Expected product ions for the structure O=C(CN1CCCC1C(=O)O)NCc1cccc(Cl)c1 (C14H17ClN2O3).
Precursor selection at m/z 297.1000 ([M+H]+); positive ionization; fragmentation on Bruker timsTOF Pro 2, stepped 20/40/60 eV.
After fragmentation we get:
Small peaks (≤ 5 %): [84.081 [C5H10N+]]
Mid-size peaks (5–30 %): [82.065 [C5H8N+],297.101 [C14H18ClN2O3+],125.016 [C7H6Cl+],70.066 [C4H8N+]]
Big peaks (> 30 %): [251.095 [C13H16ClN2O+],128.071 [C6H10NO2+],100.076 [C5H10NO+]]
